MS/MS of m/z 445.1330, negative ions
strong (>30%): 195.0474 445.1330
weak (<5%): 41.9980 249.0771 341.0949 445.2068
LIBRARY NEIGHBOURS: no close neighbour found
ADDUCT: [M-H]-
FORMULA: C24H22N4O3S
SMILES: O=S(=O)(Nc1ccccc1Cc1nc(-c2cccnc2)no1)c1ccc2c(c1)CCCC2
INSTRUMENT: Orbitrap ID-X
COLLISION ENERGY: 20% (normalized)
